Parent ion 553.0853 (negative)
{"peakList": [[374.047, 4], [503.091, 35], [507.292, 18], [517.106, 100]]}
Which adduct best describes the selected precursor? [M+Cl]-
Enter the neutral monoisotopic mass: 518.1157
What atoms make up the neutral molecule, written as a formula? C27H20ClFN4O4
Fragment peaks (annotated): 517.106 C27H19ClFN4O4-; 503.091 C26H17ClFN4O4-
Which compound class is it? Organoheterocyclic compounds / Benzazepines
Substructures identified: carboxylic acid; methoxy; aniline nitrogen; benzene ring; pyrimidine; aryl fluoride; aryl chloride
Give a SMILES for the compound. COc1cc(Nc2ncc3c(n2)-c2ccc(Cl)cc2C(c2c(F)cccc2OC)=NC3)ccc1C(=O)O
Any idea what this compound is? Alisertib
Instrument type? Orbitrap ID-X
Energy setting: 15% (normalized)
